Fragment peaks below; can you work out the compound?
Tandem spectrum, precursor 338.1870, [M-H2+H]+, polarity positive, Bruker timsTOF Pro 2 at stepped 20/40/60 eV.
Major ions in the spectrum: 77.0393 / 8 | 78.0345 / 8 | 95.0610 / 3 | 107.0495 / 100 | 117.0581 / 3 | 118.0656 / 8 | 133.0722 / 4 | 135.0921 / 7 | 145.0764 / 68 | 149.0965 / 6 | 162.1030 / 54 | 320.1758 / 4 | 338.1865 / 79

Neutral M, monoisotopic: 339.1947. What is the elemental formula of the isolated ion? C20H24N3O2+. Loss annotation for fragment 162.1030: C11H12O2. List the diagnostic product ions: 107.0495 = hydroxybenzyl; 77.0393 = phenyl. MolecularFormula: C20H25N3O2. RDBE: 10. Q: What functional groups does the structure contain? amide; benzene ring; pyridine; pyrrolidine. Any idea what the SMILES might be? CC(C)Oc1ccc(CC(=O)NC2CCN(c3ccccn3)C2)cc1.
